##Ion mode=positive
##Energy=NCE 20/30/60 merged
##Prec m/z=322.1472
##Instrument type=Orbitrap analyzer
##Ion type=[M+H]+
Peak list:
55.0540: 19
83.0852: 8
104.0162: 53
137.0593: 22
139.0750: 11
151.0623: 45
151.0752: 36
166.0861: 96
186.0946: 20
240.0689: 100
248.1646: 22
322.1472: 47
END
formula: C17H23NO3S
smiles: COc1ccc(OC)c(C2SCC(=O)N2C2CCCCC2)c1
